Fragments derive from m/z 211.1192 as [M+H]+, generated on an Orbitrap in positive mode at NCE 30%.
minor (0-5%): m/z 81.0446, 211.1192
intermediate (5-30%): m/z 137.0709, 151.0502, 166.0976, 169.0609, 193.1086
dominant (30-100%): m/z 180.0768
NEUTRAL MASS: 210.1117
PRECURSOR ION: C9H15N4O2+
FRAGMENTS: 193.1086 C9H13N4O+; 180.0768 C8H10N3O2+; 151.0502 C7H7N2O2+; 137.0709 C7H9N2O+
NEUTRAL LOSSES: H2O (water) to 193.1086, CH5N (methylamine) to 180.0768
FORMULA: C9H14N4O2
RDBE: 5
CLASS: Organic acids and derivatives > Carboxylic acids and derivatives > Carboxylic acid derivatives
GROUPS: amide; imidazole
SMILES: CCn1cnc(C(=O)NC)c1C(=O)NC
NAME: Etimizol
